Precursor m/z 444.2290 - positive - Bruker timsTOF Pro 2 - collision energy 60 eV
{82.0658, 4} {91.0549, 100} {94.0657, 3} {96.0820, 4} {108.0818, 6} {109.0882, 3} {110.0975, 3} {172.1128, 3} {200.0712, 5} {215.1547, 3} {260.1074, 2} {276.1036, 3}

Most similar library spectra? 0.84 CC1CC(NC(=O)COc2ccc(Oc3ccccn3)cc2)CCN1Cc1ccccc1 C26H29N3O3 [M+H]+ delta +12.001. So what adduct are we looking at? [M+H]+. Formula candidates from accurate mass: C27H29N3O3 (+1.9 ppm), C11H29F4N9O5 (-2.4 ppm), C25H26FN7 (-3.7 ppm); 116 CHNOPSFCl formulas within 10 ppm. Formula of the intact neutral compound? C27H29N3O3. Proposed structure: O=C(COc1ccc(Oc2ccccn2)cc1)N1CCC2(CCN(Cc3ccccc3)C2)C1.
